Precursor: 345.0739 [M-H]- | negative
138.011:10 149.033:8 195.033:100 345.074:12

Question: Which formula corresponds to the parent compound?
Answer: C14H14ClF3N4O
Question: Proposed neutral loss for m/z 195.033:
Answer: C5H5F3N2
Question: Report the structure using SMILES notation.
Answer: C(=O)(NC)c1ccc(Cl)c(NCc2cc(C(F)(F)F)nn2C)c1
Question: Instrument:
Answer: Bruker timsTOF Pro 2
Question: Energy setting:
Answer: 20 eV
Question: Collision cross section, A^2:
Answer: 177.8
